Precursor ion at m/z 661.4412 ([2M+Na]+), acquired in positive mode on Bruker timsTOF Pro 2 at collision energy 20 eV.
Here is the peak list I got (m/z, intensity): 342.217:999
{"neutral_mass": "319.2260", "formula": "C18H29N3O2"}
